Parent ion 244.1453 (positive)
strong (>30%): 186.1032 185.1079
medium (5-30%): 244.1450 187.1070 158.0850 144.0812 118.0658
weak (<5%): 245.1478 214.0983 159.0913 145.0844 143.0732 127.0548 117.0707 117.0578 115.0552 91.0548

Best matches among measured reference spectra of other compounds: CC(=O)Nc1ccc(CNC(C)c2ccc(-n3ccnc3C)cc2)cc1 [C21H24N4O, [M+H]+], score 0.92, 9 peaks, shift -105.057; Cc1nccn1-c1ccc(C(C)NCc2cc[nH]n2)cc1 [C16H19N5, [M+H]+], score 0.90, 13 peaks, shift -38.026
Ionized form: [M+H]+
Give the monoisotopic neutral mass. 243.1372
Formula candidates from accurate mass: C11H18FN3O2 (-1.2 ppm), C12H22NO2P (-3.3 ppm), C14H17N3O (+3.5 ppm), C8H19F2N3O3 (-5.9 ppm); 8 CHNOPSFCl formulas within 10 ppm
Composition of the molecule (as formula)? C14H17N3O
What's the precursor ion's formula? C14H18N3O+
Is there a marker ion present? 91.0548 = benzyl/tropylium
Q: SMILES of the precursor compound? CC(=O)NC(C)c1ccc(-n2ccnc2C)cc1
Compound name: N-{1-[4-(2-methyl-1H-imidazol-1-yl)phenyl]ethyl}acetamide
Which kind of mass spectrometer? Bruker timsTOF Pro 2
CE: 40 eV
